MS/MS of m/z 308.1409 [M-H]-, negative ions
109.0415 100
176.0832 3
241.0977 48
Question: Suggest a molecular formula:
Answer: C18H19N3O2
Question: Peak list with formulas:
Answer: 241.0977 C14H13N2O2-; 109.0415 C5H5N2O-
Question: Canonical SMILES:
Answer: C(CC#N)COc1cccnc1NC(=O)Cc1ccc(C)cc1
Question: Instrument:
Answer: Bruker timsTOF Pro 2
Question: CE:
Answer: 20 eV
Question: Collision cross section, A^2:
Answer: 174.1
